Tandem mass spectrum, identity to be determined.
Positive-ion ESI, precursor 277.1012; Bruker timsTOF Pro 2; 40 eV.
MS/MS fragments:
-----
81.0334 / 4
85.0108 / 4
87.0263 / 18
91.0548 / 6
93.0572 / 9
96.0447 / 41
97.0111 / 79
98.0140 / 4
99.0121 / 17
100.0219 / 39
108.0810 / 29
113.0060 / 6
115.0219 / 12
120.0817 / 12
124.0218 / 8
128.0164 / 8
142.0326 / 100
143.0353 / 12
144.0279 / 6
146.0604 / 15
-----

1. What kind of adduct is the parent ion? [M+H]+
2. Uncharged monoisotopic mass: 276.0932
3. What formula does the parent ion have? C14H17N2O2S+
4. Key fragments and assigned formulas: 142.0326 C6H8NOS+; 100.0219 C4H6NS+; 96.0447 C5H6NO+
5. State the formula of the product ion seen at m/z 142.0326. C6H8NOS+
6. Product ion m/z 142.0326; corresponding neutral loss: C8H9NO
7. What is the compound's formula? C14H16N2O2S
8. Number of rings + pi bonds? 8
9. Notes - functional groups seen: amide, thioether, benzene ring
10. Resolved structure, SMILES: Cc1ccc(NC(=O)CSCc2cc(C)on2)cc1
